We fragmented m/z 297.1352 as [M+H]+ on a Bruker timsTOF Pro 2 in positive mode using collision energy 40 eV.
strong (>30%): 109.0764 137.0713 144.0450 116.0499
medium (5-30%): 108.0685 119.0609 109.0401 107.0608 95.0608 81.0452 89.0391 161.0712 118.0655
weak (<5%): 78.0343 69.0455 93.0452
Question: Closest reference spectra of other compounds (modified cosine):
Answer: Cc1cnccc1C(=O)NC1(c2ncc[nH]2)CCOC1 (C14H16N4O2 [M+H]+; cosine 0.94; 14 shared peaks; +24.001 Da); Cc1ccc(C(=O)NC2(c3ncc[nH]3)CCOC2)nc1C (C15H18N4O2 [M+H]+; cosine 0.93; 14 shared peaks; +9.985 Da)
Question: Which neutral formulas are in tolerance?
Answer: C16H16N4O2 (+2.0 ppm), C8H21ClN8S (-6.5 ppm), C13H22F2O3S (+7.3 ppm), C9H21FN6S2 (+8.8 ppm), C10H21ClN4O4 (+9.4 ppm); 28 CHNOPSFCl formulas within 10 ppm
Question: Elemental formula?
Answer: C16H16N4O2
Question: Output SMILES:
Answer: Cc1cc(C#N)ccc1C(=O)NC1(c2ncc[nH]2)CCOC1
